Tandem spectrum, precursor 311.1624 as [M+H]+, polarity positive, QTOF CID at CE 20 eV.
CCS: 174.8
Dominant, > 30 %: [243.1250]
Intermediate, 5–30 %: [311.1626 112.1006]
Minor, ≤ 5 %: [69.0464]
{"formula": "C16H18N6O", "smiles": "CCN1CCN(C(=O)c2ccc(C#N)cn2)CC1c1ncc[nH]1"}
